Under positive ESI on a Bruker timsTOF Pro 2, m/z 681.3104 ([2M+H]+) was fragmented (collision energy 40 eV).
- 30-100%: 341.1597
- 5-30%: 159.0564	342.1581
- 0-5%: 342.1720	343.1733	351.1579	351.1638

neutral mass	340.1511
formula	C16H19F3N4O
